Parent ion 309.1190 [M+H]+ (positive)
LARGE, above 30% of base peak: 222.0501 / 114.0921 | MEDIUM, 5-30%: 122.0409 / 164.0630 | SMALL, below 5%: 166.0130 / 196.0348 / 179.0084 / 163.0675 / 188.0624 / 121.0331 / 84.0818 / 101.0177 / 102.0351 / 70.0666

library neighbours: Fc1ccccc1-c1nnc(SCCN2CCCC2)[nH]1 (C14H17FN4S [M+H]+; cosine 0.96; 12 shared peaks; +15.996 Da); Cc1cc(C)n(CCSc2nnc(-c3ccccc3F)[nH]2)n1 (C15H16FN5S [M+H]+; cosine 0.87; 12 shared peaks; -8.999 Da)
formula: C14H17FN4OS
smiles: c1ccc(-c2nnc(SCCN3CCOCC3)[nH]2)c(F)c1
instrument: Bruker timsTOF Pro 2
collision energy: 40 eV
ccs: 166.8
